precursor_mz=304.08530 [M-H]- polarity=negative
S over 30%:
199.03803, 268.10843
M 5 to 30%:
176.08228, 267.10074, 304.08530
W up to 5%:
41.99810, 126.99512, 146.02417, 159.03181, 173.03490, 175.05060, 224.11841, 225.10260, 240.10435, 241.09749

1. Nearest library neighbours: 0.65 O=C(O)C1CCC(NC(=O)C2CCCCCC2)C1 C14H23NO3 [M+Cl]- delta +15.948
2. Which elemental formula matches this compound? C15H16ClN3O2
3. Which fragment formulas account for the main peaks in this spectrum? 268.10843 C15H14N3O2-; 199.03803 C10H5N3O2-; 176.08228 C9H10N3O-; 126.99512 C6H4ClO-
4. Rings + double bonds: 9
5. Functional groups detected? amide; phenol; benzene ring; pyrazole; aryl chloride
6. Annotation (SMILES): O=C(Nc1cc(C2CCCC2)[nH]n1)c1cc(O)ccc1Cl
7. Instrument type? Orbitrap ID-X
8. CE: 30% (normalized)
